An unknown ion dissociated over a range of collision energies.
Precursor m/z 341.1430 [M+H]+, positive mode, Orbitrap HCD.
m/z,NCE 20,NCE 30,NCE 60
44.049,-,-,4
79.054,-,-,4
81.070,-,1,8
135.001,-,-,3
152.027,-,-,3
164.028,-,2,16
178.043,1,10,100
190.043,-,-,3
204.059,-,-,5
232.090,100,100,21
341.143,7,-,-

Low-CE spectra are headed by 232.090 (C12H14N3S+); high-CE spectra are headed by 178.043 (C8H8N3S+).
Q: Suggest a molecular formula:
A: C18H20N4OS
Q: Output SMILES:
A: c1csc2c(N3CCCC(COc4cccc(C)n4)C3)ncnc12
